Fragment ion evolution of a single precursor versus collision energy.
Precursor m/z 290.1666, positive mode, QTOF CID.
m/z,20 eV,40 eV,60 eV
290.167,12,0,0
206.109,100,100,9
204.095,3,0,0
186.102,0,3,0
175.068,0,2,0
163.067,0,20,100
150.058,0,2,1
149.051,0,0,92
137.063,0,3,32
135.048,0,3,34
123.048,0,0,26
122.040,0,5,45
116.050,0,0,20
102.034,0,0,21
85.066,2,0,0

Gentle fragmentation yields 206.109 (C11H13FN3+) as the main ion, while stronger fragmentation makes 163.067 (C9H8FN2+) the main ion.
1. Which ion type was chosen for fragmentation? [M+H]+
2. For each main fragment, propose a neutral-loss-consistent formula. 206.109 C11H13FN3+; 163.067 C9H8FN2+; 149.051 C8H6FN2+; 137.063 C8H8FN+; 135.048 C8H6FN+; 123.048 C7H6FN+; 122.040 C7H5FN+; 102.034 C7H4N+
3. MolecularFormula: C16H20FN3O
4. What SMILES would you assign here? CC(C)(C)C(=O)N1CCN(c2ccc(C#N)cc2F)CC1
